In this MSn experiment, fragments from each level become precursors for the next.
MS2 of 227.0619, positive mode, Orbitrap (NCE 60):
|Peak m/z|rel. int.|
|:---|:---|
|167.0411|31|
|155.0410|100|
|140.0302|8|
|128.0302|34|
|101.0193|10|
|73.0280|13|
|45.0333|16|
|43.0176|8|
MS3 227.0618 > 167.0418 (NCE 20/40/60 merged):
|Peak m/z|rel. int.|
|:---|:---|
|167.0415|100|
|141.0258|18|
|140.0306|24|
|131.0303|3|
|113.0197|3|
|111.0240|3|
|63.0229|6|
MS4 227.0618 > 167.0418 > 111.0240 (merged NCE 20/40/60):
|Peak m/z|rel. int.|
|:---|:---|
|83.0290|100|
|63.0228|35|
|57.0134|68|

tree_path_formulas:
C10H9F2N2O2+ -(C2H4O2)-> C8H5F2N2+
{"adduct": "[M+H]+", "formula": "C10H8F2N2O2", "smiles": "O=C(O)CCn1cnc2cc(F)c(F)cc21"}
